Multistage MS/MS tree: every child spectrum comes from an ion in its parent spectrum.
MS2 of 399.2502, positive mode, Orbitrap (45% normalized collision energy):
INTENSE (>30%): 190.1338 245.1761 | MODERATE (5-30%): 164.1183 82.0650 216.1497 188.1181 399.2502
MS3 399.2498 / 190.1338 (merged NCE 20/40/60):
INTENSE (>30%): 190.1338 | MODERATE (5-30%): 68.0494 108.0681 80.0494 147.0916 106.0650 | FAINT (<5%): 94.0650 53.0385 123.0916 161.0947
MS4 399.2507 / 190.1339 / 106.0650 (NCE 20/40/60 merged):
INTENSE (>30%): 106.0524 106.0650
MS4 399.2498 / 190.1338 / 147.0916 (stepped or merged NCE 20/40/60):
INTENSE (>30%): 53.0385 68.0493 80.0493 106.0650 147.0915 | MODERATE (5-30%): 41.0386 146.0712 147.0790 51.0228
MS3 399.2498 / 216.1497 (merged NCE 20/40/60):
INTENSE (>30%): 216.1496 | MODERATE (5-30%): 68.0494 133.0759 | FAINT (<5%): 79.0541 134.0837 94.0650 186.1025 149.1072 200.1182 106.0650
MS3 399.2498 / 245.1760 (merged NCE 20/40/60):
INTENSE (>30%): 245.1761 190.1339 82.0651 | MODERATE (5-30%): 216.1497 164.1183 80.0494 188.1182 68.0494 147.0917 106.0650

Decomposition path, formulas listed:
C21H31N6O2+, minus C10H15N3O2 gives C11H16N3+, minus C2H5N gives C9H11N2+
C21H31N6O2+, minus C8H13N3O2 gives C13H18N3+
C21H31N6O2+, minus C7H10N2O2 gives C14H21N4+
Question: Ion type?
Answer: [M+H]+
Question: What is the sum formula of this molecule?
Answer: C21H30N6O2
Question: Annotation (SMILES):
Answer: Cc1nc(C2CC2)nc(N2CCN(Cc3nnc(C4CCOCC4)o3)CC2)c1C
